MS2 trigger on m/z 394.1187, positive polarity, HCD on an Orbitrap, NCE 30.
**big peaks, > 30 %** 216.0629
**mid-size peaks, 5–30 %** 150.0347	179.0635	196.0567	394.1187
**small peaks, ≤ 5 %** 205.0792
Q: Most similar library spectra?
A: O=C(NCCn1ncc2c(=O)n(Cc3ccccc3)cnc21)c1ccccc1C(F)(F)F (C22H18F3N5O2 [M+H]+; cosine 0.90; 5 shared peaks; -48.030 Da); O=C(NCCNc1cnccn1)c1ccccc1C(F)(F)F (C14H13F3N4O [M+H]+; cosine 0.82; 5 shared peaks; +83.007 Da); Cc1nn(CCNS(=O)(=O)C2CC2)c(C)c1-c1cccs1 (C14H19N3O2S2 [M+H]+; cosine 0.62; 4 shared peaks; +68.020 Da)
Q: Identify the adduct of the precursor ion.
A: [M+H]+
Q: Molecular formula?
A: C19H18F3N3OS
Q: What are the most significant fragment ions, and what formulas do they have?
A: 216.0629 C10H9F3NO+; 205.0792 C11H13N2S+; 196.0567 C10H8F2NO+; 179.0635 C9H11N2S+; 150.0347 C8H5FNO+
Q: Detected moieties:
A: amide, benzene ring, thiophene, pyrazole, trifluoromethyl
Q: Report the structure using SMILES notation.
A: Cc1nn(CCNC(=O)c2ccccc2C(F)(F)F)c(C)c1-c1cccs1
